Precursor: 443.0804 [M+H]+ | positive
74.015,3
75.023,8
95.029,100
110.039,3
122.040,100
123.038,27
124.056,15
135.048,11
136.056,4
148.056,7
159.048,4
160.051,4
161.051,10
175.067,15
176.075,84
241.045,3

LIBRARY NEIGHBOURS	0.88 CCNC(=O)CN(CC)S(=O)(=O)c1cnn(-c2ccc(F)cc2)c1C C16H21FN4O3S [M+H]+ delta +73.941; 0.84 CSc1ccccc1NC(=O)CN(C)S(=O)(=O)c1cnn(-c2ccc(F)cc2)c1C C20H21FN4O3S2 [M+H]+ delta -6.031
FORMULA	C18H14F4N4O3S
SMILES	Cc1c(S(=O)(=O)NCC(=O)Nc2ccc(F)c(F)c2F)cnn1-c1ccc(F)cc1
INSTRUMENT	Bruker timsTOF Pro 2
COLLISION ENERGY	60 eV
CCS	192.0
